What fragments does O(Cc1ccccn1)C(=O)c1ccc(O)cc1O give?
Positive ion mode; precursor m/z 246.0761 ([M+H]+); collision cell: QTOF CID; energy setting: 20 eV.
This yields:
92.0497	0.16
110.0602	1.00
137.0237	0.42
